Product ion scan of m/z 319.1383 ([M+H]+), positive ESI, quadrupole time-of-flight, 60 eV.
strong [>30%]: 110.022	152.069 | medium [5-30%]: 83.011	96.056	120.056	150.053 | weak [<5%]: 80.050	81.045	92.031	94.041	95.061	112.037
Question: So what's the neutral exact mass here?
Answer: 318.1304
Question: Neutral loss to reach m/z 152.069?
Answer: C7H9N3O2
Question: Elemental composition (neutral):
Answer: C13H17F3N4O2
Question: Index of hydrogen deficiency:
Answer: 6
Question: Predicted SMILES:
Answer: CCOC(=O)c1nccc(NC2CCN(CC(F)(F)F)C2)n1
